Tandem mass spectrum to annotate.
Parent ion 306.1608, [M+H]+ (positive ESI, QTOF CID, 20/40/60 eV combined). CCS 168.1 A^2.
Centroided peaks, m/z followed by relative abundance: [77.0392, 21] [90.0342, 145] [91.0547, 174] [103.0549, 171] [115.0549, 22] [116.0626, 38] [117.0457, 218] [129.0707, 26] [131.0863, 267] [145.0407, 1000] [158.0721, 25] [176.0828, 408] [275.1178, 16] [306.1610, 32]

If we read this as [M+H]+, the neutral should be 306.1608 - 1.0073 = 305.1535 Da.
A 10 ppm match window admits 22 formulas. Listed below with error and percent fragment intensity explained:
C11H21ClFN7 +1.4 ppm, 49%
C16H20FN3O2 -1.4 ppm, 99%
C19H19N3O +2.3 ppm, 99%
C12H16FN9 +7.4 ppm, 44%
C16H23N3OS -8.7 ppm, 99%
Coverage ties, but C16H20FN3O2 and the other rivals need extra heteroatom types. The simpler C19H19N3O is right (+2.3 ppm; RDBE 12).
Fragment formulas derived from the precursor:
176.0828 C9H10N3O+, loss of C10H10
145.0407 C8H5N2O+, loss of C11H15N
131.0863 C10H11+, loss of C9H9N3O
117.0457 C7H5N2+, loss of C12H15NO
103.0549 C8H7+, loss of C11H13N3O
91.0547 C7H7+, loss of C12H13N3O
90.0342 C6H4N+, loss of C13H16N2O
Likely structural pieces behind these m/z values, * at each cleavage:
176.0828 *N(C)C(=O)c1cccc2cn[nH]c12
145.0407 *C(=O)c1cccc2cn[nH]c12
131.0863 *CC1(c2ccccc2)CC1
117.0457 *c1cccc2cn[nH]c12
In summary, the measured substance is CN(CC1(c2ccccc2)CC1)C(=O)c1cccc2cn[nH]c12, of composition C19H19N3O.
